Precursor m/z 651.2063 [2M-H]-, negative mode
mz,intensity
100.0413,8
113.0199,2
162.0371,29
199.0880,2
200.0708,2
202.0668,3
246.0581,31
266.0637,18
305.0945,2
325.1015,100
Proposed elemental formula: C15H16F2N2O4
Fragment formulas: 266.0637 C13H10F2NO3-; 202.0668 C12H9FNO-; 100.0413 C4H6NO2-
Output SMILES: CC(=O)NC(CC(=O)NC1(C(=O)O)CC1)c1c(F)cccc1F
Instrument: Bruker timsTOF Pro 2
CE: 20/40/60 eV combined
Collision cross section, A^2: 241.6
